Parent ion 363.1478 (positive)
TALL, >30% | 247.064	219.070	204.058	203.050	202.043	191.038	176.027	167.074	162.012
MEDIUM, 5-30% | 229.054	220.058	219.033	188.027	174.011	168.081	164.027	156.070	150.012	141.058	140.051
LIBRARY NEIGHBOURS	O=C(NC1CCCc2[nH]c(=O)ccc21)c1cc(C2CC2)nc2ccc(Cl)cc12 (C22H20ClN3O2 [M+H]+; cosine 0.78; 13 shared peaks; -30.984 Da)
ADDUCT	[M+H]+
CANDIDATE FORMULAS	C16H26O7S (+1.7 ppm), C19H23ClN2O3 (+2.2 ppm), C14H20F6N2O2 (-6.6 ppm); 97 CHNOPSFCl formulas within 10 ppm
FORMULA	C19H23ClN2O3
GROUPS	amide; alcohol; methoxy; benzene ring; pyridine; aryl chloride
SMILES	OCCC(C)(COC)NC(=O)c1cc(C2CC2)nc2ccc(Cl)cc12
NAME	6-chloro-2-cyclopropyl-N-(4-hydroxy-1-methoxy-2-methylbutan-2-yl)quinoline-4-carboxamide
INSTRUMENT	Bruker timsTOF Pro 2
COLLISION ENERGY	60 eV
CCS	188.1
